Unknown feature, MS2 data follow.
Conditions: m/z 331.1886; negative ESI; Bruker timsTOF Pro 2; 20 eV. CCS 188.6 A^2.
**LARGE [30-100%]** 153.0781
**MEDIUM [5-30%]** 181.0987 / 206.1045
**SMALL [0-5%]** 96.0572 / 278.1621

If [M-H]- is correct, the neutral compound is 331.1886 + 1.0073 = 332.1959 Da.
24 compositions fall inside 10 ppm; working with C16H24N6O2 (-0.6 ppm; RDBE 8).
Consistent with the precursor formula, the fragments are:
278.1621 C13H20N5O2-, loss of C3H3N
206.1045 C9H12N5O-, loss of C7H11NO
181.0987 C9H13N2O2-, loss of C7H10N4
153.0781 C6H9N4O-, loss of C10H14N2O
Identified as c1c(C)nn(CCC#N)c1NC(=O)CNC(=O)NC1CCCCC1 (molecular formula C16H24N6O2).
